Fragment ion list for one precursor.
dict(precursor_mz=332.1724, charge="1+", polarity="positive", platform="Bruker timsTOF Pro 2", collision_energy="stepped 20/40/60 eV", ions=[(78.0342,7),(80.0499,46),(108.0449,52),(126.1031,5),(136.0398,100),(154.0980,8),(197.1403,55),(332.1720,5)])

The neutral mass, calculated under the [M+H]+ assumption, is 332.1724 - 1.0073 = 331.1651 Da.
35 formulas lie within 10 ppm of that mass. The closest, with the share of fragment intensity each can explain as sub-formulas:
C13H22FN5O4 -1.4 ppm, 100%
C16H21N5O3 +2.1 ppm, 100%
C14H26N3O4P -2.9 ppm, 100%
C11H22ClN9O +4.6 ppm, 100%
Coverage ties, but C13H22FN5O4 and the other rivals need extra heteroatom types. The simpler C16H21N5O3 is right (+2.1 ppm; RDBE 9).
Fragment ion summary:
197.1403 C9H17N4O+, loss of C7H5NO2
154.0980 C7H12N3O+, loss of C9H10N2O2
136.0398 C7H6NO2+, loss of C9H16N4O
126.1031 C6H12N3+, loss of C10H10N2O3
108.0449 C6H6NO+, loss of C10H16N4O2
80.0499 C5H6N+, loss of C11H16N4O3
78.0342 C5H4N+, loss of C11H18N4O3
Bond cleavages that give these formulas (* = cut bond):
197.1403 *N1CCOC(c2nc(CCC)n[nH]2)C1
136.0398 *C(=O)Cn1ccccc1=O
126.1031 *C(*)c1nc(CCC)n[nH]1
108.0449 *Cn1ccccc1=O
Best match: CCCc1n[nH]c(C2CN(C(=O)Cn3ccccc3=O)CCO2)n1 [C16H21N5O3]
Any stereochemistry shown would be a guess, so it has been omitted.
